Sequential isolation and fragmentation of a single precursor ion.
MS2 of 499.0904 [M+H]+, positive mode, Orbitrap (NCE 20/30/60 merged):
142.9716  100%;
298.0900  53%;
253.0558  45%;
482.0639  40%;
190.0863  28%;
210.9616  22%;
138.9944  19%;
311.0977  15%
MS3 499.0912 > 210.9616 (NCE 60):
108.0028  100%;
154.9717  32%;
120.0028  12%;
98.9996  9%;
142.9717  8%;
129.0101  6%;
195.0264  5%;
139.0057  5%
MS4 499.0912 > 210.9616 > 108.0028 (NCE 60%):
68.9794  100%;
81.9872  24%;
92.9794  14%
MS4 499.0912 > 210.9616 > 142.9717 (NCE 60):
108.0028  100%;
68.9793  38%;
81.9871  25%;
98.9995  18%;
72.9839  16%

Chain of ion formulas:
C25H24ClN2O3S2+ -(C16H20N2OS)-> C9H4ClO2S+ -(C3ClO2)-> C6H4S+
C25H24ClN2O3S2+ -(C16H20N2OS)-> C9H4ClO2S+ -(C3O2)-> C6H4ClS+
Question: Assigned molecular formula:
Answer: C25H23ClN2O3S2
Question: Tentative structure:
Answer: O=C1NC(c2ccc(N3CCOCC3)cc2)(c2ccsc2)CC(O)=C1Sc1ccccc1Cl
Question: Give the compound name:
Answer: GNE-140
